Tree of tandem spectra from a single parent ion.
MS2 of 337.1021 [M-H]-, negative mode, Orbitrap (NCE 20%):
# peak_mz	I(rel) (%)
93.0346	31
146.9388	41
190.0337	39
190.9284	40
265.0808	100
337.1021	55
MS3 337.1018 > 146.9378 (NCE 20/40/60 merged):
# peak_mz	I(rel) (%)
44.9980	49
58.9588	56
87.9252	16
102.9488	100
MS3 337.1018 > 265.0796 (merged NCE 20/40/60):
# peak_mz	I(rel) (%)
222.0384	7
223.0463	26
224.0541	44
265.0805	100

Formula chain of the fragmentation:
C19H17N2O2S- -(C3H4O2)-> C16H13N2S-
Formula	C19H18N2O2S
Smiles	Cc1nc(-c2ccc(NC(=O)C(C)Oc3ccccc3)cc2)cs1
Name	N-[4-(2-methyl-1,3-thiazol-4-yl)phenyl]-2-phenoxypropanamide
